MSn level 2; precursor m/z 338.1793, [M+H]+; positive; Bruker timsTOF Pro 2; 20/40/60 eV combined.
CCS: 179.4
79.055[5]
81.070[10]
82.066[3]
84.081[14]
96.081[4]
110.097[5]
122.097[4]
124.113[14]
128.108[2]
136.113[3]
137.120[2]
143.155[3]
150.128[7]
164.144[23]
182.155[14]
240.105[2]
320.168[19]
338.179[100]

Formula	C18H27NO3S
Fragments	320.168 C18H26NO2S+; 164.144 C11H18N+; 84.081 C5H10N+
Smiles	Cc1ccc(S(=O)(=O)C2CCN(C3CCCCC3O)CC2)cc1
